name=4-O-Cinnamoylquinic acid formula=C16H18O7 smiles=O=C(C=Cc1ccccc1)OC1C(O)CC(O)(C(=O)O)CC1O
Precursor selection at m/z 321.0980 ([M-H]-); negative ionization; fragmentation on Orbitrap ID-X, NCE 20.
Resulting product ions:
| m/z | rel. int. |
|---|---|
| 321.097 | 7 |
| 173.045 | 100 |
| 155.034 | 4 |
| 147.044 | 17 |
